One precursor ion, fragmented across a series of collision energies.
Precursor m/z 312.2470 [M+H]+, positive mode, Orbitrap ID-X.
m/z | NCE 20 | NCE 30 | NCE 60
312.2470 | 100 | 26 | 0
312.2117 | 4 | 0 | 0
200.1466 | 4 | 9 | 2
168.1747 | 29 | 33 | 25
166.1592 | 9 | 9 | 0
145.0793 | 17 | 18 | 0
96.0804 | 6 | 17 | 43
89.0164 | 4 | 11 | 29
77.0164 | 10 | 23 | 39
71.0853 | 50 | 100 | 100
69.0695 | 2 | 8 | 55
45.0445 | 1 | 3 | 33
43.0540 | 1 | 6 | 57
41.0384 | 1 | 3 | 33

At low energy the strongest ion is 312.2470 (C17H34N3S+), but at high energy 71.0853 (C5H11+) outgrows it.
Question: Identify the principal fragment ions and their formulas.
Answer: 168.1747 C11H22N+, 145.0793 C6H13N2S+, 96.0804 C6H10N+, 89.0164 C2H5N2S+, 71.0853 C5H11+, 69.0695 C5H9+, 45.0445 CH5N2+, 43.0540 C3H7+
Question: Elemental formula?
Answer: C17H33N3S
Question: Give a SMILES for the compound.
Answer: CCC(C)(C)C1CCC2(CC1)N=C(S)N(CCC(C)C)N2
